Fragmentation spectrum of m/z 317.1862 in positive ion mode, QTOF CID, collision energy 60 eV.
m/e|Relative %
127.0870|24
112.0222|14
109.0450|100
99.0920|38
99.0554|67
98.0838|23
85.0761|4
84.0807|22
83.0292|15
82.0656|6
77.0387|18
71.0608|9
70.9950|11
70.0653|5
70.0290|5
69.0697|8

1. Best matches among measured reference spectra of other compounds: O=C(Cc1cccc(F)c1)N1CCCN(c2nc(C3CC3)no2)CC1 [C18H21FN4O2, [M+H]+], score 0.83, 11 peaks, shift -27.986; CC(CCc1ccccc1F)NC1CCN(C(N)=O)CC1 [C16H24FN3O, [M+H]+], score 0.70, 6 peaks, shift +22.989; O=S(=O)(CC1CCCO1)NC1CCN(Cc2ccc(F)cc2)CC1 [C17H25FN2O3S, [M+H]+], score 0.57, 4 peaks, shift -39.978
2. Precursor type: [M+H]+
3. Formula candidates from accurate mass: C18H24N2O3 (+0.7 ppm), C16H29O4P (-4.5 ppm), C17H29ClO3 (-5.1 ppm), C18H27ClF2 (+6.3 ppm), C16H21FN6 (-7.1 ppm); 25 CHNOPSFCl formulas within 10 ppm
4. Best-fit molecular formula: C18H24N2O3
5. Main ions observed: 127.0870 C6H11N2O+, 99.0920 C5H11N2+, 98.0838 C5H10N2+, 84.0807 C5H10N+, 82.0656 C5H8N+, 77.0387 C6H5+, 70.0653 C4H8N+, 69.0697 C5H9+
6. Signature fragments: 77.0387 = phenyl
7. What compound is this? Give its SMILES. O=C(CCC1CC1)N1CCCN(C(=O)Oc2ccccc2)CC1
